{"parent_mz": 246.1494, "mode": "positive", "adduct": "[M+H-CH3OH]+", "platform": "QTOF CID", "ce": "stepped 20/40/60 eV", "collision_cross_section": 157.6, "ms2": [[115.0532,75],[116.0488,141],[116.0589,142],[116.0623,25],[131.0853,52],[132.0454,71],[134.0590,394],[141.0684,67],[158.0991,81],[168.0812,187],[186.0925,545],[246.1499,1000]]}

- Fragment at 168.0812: C12H10N+
- Composition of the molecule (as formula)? C16H23NO3
- Total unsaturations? 6
- Enter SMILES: COCc1ccccc1C(=O)NC1CC(OC(C)C)C1
